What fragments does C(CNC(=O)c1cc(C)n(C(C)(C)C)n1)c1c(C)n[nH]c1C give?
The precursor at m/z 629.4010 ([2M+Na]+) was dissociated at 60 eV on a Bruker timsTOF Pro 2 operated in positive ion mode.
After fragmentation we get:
123.0918[100.0] C7H11N2+
177.0715[12.1]
248.1459[22.4]
248.1526[48.9] C12H18N5O+
